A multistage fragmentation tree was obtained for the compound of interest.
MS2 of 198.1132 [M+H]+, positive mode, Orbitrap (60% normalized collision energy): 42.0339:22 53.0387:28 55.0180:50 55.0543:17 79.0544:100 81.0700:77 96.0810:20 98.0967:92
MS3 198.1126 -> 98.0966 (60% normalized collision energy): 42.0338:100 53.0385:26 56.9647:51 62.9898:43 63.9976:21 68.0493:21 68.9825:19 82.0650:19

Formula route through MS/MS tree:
C10H16NO3+ -(C4H4O3)-> C6H12N+
{"formula": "C10H15NO3", "smiles": "CC(C)(C)c1cnc(CCC(=O)O)o1"}
